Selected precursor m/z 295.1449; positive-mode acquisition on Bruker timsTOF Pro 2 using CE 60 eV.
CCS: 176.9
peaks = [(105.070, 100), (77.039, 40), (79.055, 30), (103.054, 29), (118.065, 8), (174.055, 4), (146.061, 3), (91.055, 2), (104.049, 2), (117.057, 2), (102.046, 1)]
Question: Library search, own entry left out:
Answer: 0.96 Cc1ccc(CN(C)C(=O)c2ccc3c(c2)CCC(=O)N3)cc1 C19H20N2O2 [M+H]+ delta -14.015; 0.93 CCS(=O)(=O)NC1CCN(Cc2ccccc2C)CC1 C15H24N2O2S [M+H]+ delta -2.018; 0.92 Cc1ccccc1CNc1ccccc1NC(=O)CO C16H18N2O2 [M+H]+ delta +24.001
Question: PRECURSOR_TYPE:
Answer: [M+H]+
Question: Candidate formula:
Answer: C18H18N2O2
Question: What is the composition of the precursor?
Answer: C18H19N2O2+
Question: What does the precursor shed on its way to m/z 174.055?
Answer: C8H11N
Question: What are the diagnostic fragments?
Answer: 91.055 = benzyl/tropylium, 77.039 = phenyl
Question: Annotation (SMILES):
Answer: Cc1ccc(CNC(=O)c2ccc3c(c2)CCC(=O)N3)cc1
